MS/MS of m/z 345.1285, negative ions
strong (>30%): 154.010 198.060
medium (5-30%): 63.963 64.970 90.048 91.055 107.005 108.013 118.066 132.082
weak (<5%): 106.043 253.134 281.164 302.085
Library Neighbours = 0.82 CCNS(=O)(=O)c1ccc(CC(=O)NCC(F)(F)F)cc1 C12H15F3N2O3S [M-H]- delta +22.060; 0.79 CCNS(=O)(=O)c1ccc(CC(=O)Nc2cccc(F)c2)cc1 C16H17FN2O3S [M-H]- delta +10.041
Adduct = [M-H]-
Candidate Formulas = C18H19F5O (+0.5 ppm), C18H22N2O3S (+1.9 ppm), C10H26N4O5S2 (+3.8 ppm), C15H21ClF2N4O (-4.1 ppm), C20H23ClO3 (+6.4 ppm); 78 CHNOPSFCl formulas within 10 ppm
Formula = C18H22N2O3S
Fragments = 198.060 C9H12NO2S-; 154.010 C7H6O2S-; 132.082 C9H10N-; 107.005 C2H5NO2S-; 91.055 C7H7-
Smiles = CCNS(=O)(=O)c1ccc(CC(=O)NCc2cccc(C)c2)cc1
Instrument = Bruker timsTOF Pro 2
Collision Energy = 40 eV
Ccs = 184.7
